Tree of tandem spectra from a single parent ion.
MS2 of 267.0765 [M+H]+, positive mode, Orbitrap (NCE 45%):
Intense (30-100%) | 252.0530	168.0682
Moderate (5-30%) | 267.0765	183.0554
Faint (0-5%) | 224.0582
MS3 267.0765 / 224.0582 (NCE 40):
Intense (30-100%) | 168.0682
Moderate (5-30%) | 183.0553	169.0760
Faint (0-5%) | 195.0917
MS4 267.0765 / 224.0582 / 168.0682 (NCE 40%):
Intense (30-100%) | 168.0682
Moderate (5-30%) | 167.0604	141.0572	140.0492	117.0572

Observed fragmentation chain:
C15H11N2O3+, minus C2H3O gives C13H8N2O2+, minus C2O2 gives C11H8N2+
1. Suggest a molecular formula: C15H10N2O3
2. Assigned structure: COc1c(O)c(=O)n2c3ccccc3c3ccnc1c32
3. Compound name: Nigakinone
